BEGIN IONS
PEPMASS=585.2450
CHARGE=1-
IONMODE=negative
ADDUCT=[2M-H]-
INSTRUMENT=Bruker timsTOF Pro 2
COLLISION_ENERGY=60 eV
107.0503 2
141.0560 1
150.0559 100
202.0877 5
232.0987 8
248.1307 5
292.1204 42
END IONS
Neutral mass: 293.1263
Candidate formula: C15H19NO5
Note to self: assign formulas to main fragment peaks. 292.1204 C15H18NO5-, 248.1307 C14H18NO3-, 232.0987 C13H14NO3-, 202.0877 C12H12NO2-, 150.0559 C8H8NO2-
Tentative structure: C1CC(CC(=O)O)(NC(=O)c2ccc(C)c(O)c2)CCO1
